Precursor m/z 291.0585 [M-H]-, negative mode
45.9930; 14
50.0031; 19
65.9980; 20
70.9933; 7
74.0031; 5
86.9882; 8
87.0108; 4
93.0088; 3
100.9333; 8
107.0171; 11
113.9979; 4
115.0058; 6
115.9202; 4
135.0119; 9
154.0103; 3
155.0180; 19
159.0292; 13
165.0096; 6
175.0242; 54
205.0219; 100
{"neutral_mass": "292.0671", "candidate_formulas": "C10H9FN8S (+1.0 ppm), C15H14FO3P (-2.3 ppm), C7H10F2N8OS (-2.9 ppm), C17H9FN2O2 (+3.3 ppm), C11H11F3N2O4 (-4.5 ppm); 30 CHNOPSFCl formulas within 5 ppm", "formula": "C11H11F3N2O4", "fragments": "159.0292 C7H4F3N-; 87.0108 C6HN-; 74.0031 C5N-; 65.9980 C3NO-; 50.0031 C3N-; 45.9930 NO2-", "class": "Trifluoromethylbenzenes", "smiles": "CC(C)(O)C(=O)Nc1ccc([N+](=O)[O-])c(C(F)(F)F)c1", "name": "Hydroxyflutamide", "instrument": "Orbitrap ID-X", "collision_energy": "NCE 60"}
